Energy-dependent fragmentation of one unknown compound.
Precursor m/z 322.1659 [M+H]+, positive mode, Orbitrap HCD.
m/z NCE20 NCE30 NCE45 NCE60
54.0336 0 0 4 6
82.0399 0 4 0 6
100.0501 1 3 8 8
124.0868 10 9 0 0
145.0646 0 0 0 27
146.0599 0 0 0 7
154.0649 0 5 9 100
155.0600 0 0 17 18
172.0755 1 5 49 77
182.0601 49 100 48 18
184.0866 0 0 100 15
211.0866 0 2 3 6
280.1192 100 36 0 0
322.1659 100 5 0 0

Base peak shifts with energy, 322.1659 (C18H20N5O+) first, then 154.0649 (C11H8N+) at the top of the ramp.
MS2 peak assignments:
280.1192 C15H14N5O+, 182.0601 C12H8NO+, 154.0649 C11H8N+
Best-fit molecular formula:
C18H19N5O
Assigned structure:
CC(C)n1ncnc1CNC(=O)c1cncc(-c2ccccc2)c1
What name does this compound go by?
5-phenyl-N-{[1-(propan-2-yl)-1H-1,2,4-triazol-5-yl]methyl}pyridine-3-carboxamide
